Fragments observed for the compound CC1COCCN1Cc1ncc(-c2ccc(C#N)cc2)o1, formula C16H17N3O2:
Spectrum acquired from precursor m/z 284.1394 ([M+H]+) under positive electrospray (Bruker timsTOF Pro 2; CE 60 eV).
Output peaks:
**Small peaks, <5%** 130.041
**Mid-size peaks, 5-30%** 102.034 [C7H4N+], 130.029, 77.038 [C6H5+], 75.023 [C6H3+]
**Big peaks, >30%** 114.092 [C6H12NO+], 128.050 [C9H6N+], 101.039
CCS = 173.8
